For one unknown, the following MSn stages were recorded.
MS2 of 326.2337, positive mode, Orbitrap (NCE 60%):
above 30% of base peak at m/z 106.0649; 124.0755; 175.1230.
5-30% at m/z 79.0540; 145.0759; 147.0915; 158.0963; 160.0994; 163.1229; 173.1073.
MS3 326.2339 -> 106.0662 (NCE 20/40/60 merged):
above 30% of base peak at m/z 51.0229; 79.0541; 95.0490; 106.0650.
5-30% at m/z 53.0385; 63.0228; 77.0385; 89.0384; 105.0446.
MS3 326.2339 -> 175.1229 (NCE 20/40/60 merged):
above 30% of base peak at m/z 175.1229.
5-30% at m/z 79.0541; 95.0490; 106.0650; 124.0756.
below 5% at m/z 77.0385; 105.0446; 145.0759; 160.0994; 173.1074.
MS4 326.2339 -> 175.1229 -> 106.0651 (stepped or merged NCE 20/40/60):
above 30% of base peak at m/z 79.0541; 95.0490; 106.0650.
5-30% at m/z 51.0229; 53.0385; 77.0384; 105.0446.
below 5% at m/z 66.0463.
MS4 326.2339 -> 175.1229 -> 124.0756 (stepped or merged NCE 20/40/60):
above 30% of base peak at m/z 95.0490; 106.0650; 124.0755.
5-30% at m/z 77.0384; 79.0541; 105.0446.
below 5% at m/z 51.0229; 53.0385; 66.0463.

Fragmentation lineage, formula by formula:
C19H28N5+ -(C8H13N3)-> C11H15N2+ -(C4H7N)-> C7H8N+
adduct: [M+H]+
formula: C19H27N5
name: 4-tert-butyl-N-{[6-methyl-2-(pyrrolidin-1-yl)pyridin-3-yl]methyl}pyrimidin-2-amine
smiles: Cc1ccc(CNc2nccc(C(C)(C)C)n2)c(N2CCCC2)n1
